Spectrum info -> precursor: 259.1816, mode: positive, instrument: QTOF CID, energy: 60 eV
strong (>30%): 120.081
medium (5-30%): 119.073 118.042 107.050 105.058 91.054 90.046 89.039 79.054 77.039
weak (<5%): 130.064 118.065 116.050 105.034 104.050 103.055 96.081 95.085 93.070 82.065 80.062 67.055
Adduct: [M+H]+
Neutral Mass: 258.1732
Formula: C16H22N2O
Precursor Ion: C16H23N2O+
Fragments: 120.081 C8H10N+; 91.054 C7H7+; 90.046 C7H6+
Diagnostic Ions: 91.054 = benzyl/tropylium; 77.039 = phenyl
Smiles: CNC(=O)c1ccc(CNC23CCCCC2C3)cc1
